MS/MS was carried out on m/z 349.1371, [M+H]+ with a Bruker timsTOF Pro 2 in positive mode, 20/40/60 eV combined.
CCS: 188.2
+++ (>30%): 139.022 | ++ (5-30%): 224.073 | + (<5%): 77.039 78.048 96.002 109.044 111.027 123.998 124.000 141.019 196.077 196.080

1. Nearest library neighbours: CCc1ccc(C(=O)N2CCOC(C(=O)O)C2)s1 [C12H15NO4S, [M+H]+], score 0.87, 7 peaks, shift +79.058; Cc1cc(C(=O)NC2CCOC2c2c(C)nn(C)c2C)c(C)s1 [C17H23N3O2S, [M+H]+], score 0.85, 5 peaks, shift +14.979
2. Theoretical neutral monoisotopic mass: 348.1308
3. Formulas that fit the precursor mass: C11H25ClN2O8 (-0.3 ppm), C12H24Cl2F2N4O (+0.9 ppm), C15H25ClF4S (-1.0 ppm), C18H21FN2O2S (-2.7 ppm), C15H25ClN2O3S (+6.8 ppm); 86 CHNOPSFCl formulas within 10 ppm
4. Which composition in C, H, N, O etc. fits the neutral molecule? C18H21FN2O2S
5. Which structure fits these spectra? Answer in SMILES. CCc1ccc(C(=O)N(CC)CC(=O)NCc2ccc(F)cc2)s1
